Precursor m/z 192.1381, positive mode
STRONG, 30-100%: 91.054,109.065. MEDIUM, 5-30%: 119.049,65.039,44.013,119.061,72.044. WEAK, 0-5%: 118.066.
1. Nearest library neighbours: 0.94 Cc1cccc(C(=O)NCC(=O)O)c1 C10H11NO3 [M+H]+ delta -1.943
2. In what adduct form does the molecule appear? [M+H]+
3. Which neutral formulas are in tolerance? C12H17NO (-1.0 ppm)
4. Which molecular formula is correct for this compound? C12H17NO
5. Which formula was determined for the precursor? C12H18NO+
6. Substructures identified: amide; benzene ring
7. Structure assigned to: Diethyltoluamide
8. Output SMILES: CCN(CC)C(=O)c1cccc(C)c1
9. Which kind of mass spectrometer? Orbitrap ID-X
10. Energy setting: 60% (normalized)
